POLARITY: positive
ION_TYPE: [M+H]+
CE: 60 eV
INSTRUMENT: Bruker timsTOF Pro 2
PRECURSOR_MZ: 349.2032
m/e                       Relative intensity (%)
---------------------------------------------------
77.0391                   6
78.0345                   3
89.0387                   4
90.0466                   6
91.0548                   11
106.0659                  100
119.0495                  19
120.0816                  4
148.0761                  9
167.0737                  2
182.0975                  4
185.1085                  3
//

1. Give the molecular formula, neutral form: C21H24N4O
2. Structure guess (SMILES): Cc1cc(C)n(Cc2cccc(C(=O)N(C)CCc3ccncc3)c2)n1
3. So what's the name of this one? 3-[(3,5-dimethyl-1H-pyrazol-1-yl)methyl]-N-methyl-N-[2-(pyridin-4-yl)ethyl]benzamide
